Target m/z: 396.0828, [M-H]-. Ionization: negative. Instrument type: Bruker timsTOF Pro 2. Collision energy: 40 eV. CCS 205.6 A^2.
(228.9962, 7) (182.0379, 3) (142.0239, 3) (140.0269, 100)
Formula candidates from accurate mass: C22H20ClNO2S (-0.6 ppm), C17H23ClF3NS2 (-3.0 ppm), C17H17F6NOS (-8.6 ppm); 187 CHNOPSFCl formulas within 10 ppm
Determine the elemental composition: C22H20ClNO2S
Major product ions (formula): 228.9962 C9H8ClNO2S-; 182.0379 C9H9ClNO-; 140.0269 C7H7ClN-
In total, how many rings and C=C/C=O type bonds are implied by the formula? 13
Functional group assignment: amide, benzene ring, aryl chloride
Please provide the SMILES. c1cccc(C(c2ccccc2)S(=O)CC(=O)Nc2ccc(Cl)cc2C)c1
What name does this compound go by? N-(4-chloro-2-methylphenyl)-2-diphenylmethanesulfinylacetamide
